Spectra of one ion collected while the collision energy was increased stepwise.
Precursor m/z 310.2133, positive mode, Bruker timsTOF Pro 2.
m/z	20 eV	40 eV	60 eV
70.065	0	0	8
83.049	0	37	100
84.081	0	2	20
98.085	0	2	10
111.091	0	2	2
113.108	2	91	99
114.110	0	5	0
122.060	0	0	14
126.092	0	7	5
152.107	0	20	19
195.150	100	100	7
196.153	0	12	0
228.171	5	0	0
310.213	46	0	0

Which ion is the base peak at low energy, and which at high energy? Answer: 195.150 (C11H19N2O+) and 83.049 (C5H7O+), respectively.
- Fragmented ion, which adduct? [M+H]+
- What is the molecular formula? C16H27N3O3
- Canonical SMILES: CC1CC1C(=O)N1CCN(C(C)C(=O)N2CCOCC2)CC1
